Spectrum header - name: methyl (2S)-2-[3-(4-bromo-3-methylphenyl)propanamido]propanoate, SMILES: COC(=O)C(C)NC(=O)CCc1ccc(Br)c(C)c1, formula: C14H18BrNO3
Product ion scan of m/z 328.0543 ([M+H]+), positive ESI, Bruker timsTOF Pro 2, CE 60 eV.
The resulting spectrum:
+++ over 30%: 103.0547 [C8H7+] / 104.0628 [C8H8+] / 117.0708 [C9H9+] / 118.0779 [C9H10+] / 182.9808 [C8H8Br+] | ++ 5 to 30%: 77.0389 [C6H5+] / 78.0466 / 91.0549 [C7H7+] / 115.0548 [C9H7+] | + up to 5%: 196.9961 [C9H10Br+] / 198.9948
Collision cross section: 164.2
